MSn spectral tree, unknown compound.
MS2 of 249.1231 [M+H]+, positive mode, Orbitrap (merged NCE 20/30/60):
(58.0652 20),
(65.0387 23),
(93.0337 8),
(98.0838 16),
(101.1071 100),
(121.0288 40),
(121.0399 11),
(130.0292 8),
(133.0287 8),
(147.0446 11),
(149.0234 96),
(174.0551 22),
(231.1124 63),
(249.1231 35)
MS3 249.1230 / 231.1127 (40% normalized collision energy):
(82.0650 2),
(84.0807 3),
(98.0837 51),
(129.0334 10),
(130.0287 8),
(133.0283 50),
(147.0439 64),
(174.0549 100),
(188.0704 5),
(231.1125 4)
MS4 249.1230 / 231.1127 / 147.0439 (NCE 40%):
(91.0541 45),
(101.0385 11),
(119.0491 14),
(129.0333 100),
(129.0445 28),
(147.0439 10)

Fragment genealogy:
C13H17N2O3+, minus H2O gives C13H15N2O2+
Which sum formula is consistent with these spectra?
C13H16N2O3
Proposed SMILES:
C(=O)(c1ccccc1C(=O)O)N1CCN(C)CC1
